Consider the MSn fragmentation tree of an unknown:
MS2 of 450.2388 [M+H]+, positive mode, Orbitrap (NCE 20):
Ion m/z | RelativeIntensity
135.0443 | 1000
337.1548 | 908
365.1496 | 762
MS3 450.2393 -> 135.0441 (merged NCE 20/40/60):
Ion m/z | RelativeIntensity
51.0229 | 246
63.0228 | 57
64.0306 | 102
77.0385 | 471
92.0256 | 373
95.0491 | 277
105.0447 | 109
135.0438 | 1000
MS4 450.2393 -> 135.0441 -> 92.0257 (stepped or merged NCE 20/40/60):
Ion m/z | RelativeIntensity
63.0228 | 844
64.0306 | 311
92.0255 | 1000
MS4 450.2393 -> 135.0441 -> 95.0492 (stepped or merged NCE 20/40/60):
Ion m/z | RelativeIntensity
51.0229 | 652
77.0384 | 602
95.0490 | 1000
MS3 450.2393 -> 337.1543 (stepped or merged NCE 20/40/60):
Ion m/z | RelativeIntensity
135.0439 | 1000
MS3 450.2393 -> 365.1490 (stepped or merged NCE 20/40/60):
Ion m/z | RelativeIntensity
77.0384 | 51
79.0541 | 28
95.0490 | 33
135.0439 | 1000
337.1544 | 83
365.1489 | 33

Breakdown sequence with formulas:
C26H32N3O4+ -(C18H25N3O2)-> C8H7O2+ -(C2H3O)-> C6H4O+
C26H32N3O4+ -(C18H25N3O2)-> C8H7O2+ -(C2O)-> C6H7O+
C26H32N3O4+ -(C6H11NO)-> C20H21N2O3+
C26H32N3O4+ -(C5H11N)-> C21H21N2O4+
Formula: C26H31N3O4. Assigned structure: CCC(=O)Nc1ccc2c(c1)CN(C(=O)c1ccccc1OC)C(C(=O)N1CCCCC1)C2. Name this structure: N-[2-(2-METHOXYBENZOYL)-3-(PIPERIDINE-1-CARBONYL)-1,2,3,4-TETRAHYDROISOQUINOLIN-7-YL]PROPANAMIDE.
